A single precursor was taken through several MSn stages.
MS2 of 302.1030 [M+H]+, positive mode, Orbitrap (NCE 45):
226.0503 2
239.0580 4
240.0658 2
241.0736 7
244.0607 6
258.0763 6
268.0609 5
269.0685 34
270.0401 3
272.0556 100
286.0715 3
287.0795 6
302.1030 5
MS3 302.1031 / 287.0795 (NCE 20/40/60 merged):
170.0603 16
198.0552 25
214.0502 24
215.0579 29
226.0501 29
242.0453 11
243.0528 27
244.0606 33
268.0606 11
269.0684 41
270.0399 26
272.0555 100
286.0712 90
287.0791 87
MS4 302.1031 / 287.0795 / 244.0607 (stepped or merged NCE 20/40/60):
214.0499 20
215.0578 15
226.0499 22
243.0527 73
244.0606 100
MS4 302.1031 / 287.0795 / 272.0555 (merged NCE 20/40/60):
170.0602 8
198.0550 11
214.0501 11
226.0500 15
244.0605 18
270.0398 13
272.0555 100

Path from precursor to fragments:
C16H16NO5+, minus CH3 gives C15H13NO5+, minus C2H3O gives C13H10NO4+
C16H16NO5+, minus CH3 gives C15H13NO5+, minus CH3 gives C14H10NO5+
1. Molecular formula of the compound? C16H15NO5
2. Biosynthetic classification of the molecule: Alkaloids > Anthranilic acid alkaloids
3. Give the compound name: 1,5-dihydroxy-2,3-dimethoxy-10-methyl-9-acridone
4. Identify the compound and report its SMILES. COc1cc2c(c(O)c1OC)c(=O)c1cccc(O)c1n2C
5. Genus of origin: Glycosmis
